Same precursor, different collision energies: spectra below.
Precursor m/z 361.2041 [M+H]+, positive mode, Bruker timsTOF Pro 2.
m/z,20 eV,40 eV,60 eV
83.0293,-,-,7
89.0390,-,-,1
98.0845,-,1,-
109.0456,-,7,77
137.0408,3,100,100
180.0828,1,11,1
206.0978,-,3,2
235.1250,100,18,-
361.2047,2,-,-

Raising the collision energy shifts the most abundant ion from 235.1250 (C13H16FN2O+) to 137.0408 (C8H6FO+).
1. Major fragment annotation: 235.1250 C13H16FN2O+, 180.0828 C10H11FNO+, 137.0408 C8H6FO+, 109.0456 C7H6F+
2. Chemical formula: C19H25FN4O2
3. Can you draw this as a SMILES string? Cc1ccc(C(=O)N2CCN(Cc3nc(CC(C)C)no3)CC2)cc1F
